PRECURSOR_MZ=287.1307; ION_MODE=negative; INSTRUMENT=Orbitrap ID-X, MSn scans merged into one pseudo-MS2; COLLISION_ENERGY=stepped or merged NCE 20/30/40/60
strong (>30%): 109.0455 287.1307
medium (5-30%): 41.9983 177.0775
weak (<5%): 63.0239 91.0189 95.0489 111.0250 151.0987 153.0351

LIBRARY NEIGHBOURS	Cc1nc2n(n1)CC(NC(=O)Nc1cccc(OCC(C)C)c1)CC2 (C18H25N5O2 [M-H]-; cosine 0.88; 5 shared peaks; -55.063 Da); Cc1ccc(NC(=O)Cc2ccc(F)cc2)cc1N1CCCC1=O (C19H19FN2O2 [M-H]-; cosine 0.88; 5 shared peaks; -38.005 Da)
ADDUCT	[M-H]-
FORMULA	C15H17FN4O
PRECURSOR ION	C15H16FN4O-
FRAGMENTS	177.0775 C8H9N4O-; 151.0987 C7H11N4-; 109.0455 C7H6F-; 41.9983 CNO-
DIAGNOSTIC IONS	41.9983 = cyanate
SMILES	Cc1nc2n(n1)CC(NC(=O)Cc1ccc(F)cc1)CC2
